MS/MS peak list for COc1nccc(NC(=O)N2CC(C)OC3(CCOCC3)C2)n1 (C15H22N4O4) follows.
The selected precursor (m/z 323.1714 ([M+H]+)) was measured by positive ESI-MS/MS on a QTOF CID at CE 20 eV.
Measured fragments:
x = np.array([323.1721,152.0459,172.1337,127.0506])
h = np.array([1000,645,295,68])
ann = ["C15H23N4O4+","C6H6N3O2+","C9H18NO2+","C5H7N2O2+"]
Ion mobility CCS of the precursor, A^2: 181.8
